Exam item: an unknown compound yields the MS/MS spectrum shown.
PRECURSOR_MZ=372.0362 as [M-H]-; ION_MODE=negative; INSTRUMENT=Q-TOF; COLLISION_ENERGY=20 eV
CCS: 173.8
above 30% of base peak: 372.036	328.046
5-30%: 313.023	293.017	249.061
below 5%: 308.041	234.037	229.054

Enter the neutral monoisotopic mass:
373.0432
Main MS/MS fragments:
328.046 C14H12F2NO4S-; 313.023 C13H9F2NO4S-
Candidate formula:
C15H13F2NO6S
Functional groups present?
carboxylic acid; methoxy; aniline nitrogen; sulfonamide; benzene ring; aryl fluoride
Enter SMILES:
COc1cc(F)c(S(=O)(=O)Nc2ccc(F)cc2C(=O)O)cc1OC
What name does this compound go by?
5-fluoro-2-(2-fluoro-4,5-dimethoxybenzenesulfonamido)benzoic acid
